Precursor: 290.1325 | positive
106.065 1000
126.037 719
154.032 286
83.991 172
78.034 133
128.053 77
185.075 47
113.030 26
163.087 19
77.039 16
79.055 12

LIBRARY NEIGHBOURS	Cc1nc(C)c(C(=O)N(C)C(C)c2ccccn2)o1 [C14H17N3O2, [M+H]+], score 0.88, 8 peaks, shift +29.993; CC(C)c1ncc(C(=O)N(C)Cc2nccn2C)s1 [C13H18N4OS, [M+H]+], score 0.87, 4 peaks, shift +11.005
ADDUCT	[M+H]+
CANDIDATE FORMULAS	C15H19N3OS (+1.2 ppm), C17H20ClNO (+6.5 ppm), C7H18ClF2N7O (+7.9 ppm); 26 CHNOPSFCl formulas within 10 ppm
FORMULA	C15H19N3OS
GROUPS	amide; pyridine; thiazole
SMILES	O=C(c1cnc(C(C)C)s1)N(C)C(C)c1ccccn1
INSTRUMENT	Bruker timsTOF Pro 2
COLLISION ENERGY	40 eV
CCS	170.9
